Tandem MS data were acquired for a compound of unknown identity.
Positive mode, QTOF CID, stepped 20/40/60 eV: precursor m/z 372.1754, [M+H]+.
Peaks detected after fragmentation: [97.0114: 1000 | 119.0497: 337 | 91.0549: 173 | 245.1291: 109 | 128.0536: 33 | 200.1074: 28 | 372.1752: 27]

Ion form [M+H]+; neutral M computed as 372.1754 - 1.0073 = 371.1681.
Of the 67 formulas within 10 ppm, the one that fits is C20H25N3O2S (+3.7 ppm, RDBE 10).
Annotated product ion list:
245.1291 C14H17N2O2+, loss of C6H9NS
128.0536 C6H10NS+, loss of C14H16N2O2
119.0497 C8H7O+, loss of C12H19N3OS
97.0114 C5H5S+, loss of C15H21N3O2
91.0549 C7H7+, loss of C13H19N3O2S
Candidate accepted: C1CC(NC(=O)N(C)Cc2cccs2)CCN1C(=O)c1ccc(C)cc1, C20H25N3O2S.
